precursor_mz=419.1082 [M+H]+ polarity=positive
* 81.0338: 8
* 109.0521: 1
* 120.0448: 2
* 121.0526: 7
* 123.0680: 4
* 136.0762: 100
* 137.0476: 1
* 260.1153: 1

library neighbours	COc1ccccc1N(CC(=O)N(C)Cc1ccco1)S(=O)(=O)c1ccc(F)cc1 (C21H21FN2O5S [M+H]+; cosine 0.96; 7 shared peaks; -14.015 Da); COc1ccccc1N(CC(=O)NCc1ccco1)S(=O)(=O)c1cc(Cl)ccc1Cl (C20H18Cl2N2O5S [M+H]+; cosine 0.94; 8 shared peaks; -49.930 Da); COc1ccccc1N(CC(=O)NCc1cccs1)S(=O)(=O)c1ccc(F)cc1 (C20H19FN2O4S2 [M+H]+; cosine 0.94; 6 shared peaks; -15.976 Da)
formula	C20H19FN2O5S
fragments	136.0762 C8H10NO+, 123.0680 C7H9NO+, 121.0526 C7H7NO+, 81.0338 C5H5O+
rdbe	12
smiles	COc1ccccc1N(CC(=O)NCc1ccco1)S(=O)(=O)c1ccc(F)cc1
instrument	Bruker timsTOF Pro 2
collision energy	40 eV
ccs	192.2
